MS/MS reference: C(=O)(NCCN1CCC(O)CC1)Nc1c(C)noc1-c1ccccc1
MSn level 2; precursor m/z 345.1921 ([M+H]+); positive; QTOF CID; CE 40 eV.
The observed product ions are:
#m/z	I(rel)	ion
104.050	10
105.034	6
105.071	10
125.035	5	C5H5N2O2+
128.108	26	C7H14NO+
130.066	4	C9H8N+
132.045	28
132.082	17	C9H10N+
145.134	5	C7H17N2O+
153.103	9	C8H13N2O+
158.060	2	C10H8NO+
171.114	10	C8H15N2O2+
175.087	66	C10H11N2O+
201.067	4	C11H9N2O2+
203.082	20	C11H11N2O2+
244.109	100	C13H14N3O2+
CCS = 185.2
